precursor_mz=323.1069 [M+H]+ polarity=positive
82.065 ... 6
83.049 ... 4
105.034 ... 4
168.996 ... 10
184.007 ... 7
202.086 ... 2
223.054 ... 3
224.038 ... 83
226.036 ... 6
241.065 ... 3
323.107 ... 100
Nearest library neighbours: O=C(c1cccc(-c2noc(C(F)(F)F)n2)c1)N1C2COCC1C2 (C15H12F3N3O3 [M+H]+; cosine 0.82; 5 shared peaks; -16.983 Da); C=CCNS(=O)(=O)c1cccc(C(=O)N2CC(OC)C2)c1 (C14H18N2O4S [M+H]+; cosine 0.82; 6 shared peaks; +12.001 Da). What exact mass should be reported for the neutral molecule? 322.0987. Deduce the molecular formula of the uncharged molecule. C15H18N2O4S. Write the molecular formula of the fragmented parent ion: C15H19N2O4S+. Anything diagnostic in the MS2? 105.034 = benzoyl. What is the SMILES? C=CCNS(=O)(=O)c1cccc(C(=O)N2C3COCC2C3)c1. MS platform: Bruker timsTOF Pro 2. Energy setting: 20 eV. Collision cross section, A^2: 175.9.
